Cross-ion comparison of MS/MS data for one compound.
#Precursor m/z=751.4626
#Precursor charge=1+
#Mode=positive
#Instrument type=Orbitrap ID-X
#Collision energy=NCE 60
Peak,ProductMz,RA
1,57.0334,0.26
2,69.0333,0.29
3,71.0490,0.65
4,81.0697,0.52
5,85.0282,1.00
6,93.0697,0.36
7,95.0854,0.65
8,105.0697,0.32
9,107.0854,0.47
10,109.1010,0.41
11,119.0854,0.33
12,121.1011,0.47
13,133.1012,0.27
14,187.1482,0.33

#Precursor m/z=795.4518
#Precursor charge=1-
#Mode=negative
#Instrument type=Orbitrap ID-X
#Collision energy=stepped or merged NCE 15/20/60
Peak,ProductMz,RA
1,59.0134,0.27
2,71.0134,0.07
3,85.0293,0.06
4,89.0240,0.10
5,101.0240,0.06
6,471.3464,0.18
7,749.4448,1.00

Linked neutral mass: 750.4553 from 751.4626 as [M+H]+, 750.4536 from 795.4518 as [M+HCOO]-
formula: C41H66O12
fragments: from the [M+H]+ precursor, 121.1011 C9H13+, 95.0854 C7H11+, 85.0282 C4H5O2+, 81.0697 C6H9+, 71.0490 C4H7O+
np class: Terpenoids / Triterpenoids / Lupane triterpenoids
smiles: C=C(C)C1CCC2(C(=O)O)CCC3(C)C(CCC4C5(C)CCC(OC6OCC(O)C(O)C6OC6OC(C)C(O)C(O)C6O)C(C)(CO)C5CCC43C)C12
name: Pulchinenoside A
